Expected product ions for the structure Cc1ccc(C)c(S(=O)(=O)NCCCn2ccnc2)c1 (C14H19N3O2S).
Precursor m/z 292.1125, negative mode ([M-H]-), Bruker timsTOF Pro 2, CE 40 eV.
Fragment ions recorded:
strong (>30%): 67.031 184.044
medium (5-30%): 169.033 292.115
weak (<5%): 63.962 64.971 151.021
Ion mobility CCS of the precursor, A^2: 170.5
